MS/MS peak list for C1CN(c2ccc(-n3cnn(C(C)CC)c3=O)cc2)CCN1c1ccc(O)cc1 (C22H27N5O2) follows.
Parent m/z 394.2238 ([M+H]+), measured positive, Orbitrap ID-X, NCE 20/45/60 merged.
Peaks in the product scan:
mz,intensity,formula
91.0541,5,
108.0443,3,C6H6NO+
118.0650,5,C8H8N+
119.0728,15,C8H9N+
120.0443,2,C7H6NO+
122.0599,3,C7H8NO+
134.0599,10,C8H8NO+
136.0756,37,C8H10NO+
148.0756,3,C9H10NO+
162.0913,11,C10H12NO+
203.0927,19,C10H11N4O+
229.1085,3,C12H13N4O+
259.1554,5,C14H19N4O+
338.1610,25,C18H20N5O2+
394.2231,100,C22H28N5O2+
